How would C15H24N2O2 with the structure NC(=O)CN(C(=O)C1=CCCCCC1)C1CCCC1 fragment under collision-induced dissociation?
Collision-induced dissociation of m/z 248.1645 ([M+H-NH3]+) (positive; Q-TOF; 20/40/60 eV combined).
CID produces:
mass/charge,RelativeIntensity,assignment
67.055,12,C5H7+
93.070,7,C7H9+
95.086,46,C7H11+
98.097,3,C6H12N+
123.081,100,C8H11O+
180.103,2,C10H14NO2+
220.170,4,C14H22NO+
248.165,13,C15H22NO2+
